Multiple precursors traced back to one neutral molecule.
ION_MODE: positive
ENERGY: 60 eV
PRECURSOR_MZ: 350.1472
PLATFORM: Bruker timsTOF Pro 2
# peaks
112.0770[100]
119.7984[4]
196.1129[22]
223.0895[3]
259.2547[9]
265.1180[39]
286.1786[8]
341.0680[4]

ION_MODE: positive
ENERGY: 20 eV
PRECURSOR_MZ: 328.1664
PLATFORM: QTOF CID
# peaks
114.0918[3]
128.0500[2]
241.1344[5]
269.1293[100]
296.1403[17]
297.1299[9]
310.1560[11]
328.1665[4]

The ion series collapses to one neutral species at 327.1580 from 350.1472 as [M+Na]+, 327.1591 from 328.1664 as [M+H]+.
{"formula": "C18H21N3O3", "fragments": "from the [M+Na]+ precursor, 112.0770 C6H10NO+", "smiles": "CNC(=O)C1(COC)CCCN1C(=O)c1ccc2ccccc2n1"}
